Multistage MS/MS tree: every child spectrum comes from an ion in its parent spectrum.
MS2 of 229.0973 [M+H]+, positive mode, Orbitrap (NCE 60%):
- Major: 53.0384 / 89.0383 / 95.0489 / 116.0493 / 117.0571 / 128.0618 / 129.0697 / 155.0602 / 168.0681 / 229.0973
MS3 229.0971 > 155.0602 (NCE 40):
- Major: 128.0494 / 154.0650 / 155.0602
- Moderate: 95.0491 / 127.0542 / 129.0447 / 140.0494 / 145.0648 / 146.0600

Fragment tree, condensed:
C13H13N2O2+ -(C3H6O2)-> C10H7N2+
Empirical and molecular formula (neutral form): C13H12N2O2. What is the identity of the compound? 3-cyclopropyl-1-phenyl-1H-pyrazole-5-carboxylic acid. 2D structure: O=C(O)c1cc(C2CC2)nn1-c1ccccc1.
